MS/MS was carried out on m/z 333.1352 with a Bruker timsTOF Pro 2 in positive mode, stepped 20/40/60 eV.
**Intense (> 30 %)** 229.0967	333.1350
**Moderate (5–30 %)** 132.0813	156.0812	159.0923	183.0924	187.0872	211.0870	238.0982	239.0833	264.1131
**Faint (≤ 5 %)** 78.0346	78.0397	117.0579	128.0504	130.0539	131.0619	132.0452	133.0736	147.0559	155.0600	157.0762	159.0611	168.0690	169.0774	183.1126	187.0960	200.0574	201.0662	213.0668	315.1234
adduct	[M+H]+
neutral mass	332.1273
precursor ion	C19H17N4O2+
fragments	315.1234 C19H15N4O+, 187.0872 C11H11N2O+, 159.0923 C10H11N2+, 147.0559 C8H7N2O+, 132.0813 C9H10N+
neutral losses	H2O (water) to 315.1234
formula	C19H16N4O2
rdbe	14
groups	amide; benzene ring; pyridine; indole; pyrimidine
smiles	CCn1ccc2cc(NC(=O)c3cnc4ccccn4c3=O)ccc21
